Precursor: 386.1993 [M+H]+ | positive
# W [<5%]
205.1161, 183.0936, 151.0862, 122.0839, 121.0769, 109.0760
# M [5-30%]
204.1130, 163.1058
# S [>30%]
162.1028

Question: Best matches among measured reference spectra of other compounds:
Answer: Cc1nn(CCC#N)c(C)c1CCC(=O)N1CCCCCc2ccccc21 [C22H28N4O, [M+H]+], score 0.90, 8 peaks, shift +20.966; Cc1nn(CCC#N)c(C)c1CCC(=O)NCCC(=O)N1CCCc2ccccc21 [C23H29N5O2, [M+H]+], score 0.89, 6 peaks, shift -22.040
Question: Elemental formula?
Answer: C20H24FN5O2
Question: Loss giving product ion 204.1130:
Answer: C9H11FN2O
Question: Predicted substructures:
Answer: amide, nitrile, benzene ring, pyrazole, aryl fluoride
Question: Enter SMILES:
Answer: Cc1nn(CCC#N)c(C)c1CCC(=O)N(C)CC(=O)Nc1cccc(F)c1
Question: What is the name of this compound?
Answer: 3-[1-(2-cyanoethyl)-3,5-dimethyl-1H-pyrazol-4-yl]-N-{[(3-fluorophenyl)carbamoyl]methyl}-N-methylpropanamide
Question: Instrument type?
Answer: Bruker timsTOF Pro 2
Question: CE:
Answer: 40 eV
Question: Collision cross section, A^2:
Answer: 182.3
